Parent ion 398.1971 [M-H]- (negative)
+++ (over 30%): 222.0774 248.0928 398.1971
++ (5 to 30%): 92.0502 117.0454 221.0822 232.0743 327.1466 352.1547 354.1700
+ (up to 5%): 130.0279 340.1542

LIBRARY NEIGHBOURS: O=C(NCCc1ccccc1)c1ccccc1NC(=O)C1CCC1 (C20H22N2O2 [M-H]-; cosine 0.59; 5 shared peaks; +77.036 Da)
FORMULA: C24H25N5O
NAME: N-(3,5-DIMETHYLPHENYL)-2-[4-(MORPHOLIN-4-YL)PHENYL]IMIDAZO[1,2-A]PYRAZIN-3-AMINE
SMILES: Cc1cc(C)cc(Nc2c(-c3ccc(N4CCOCC4)cc3)nc3cnccn23)c1
INSTRUMENT: Orbitrap ID-X, MSn scans merged into one pseudo-MS2
COLLISION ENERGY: stepped or merged NCE 20/40/60
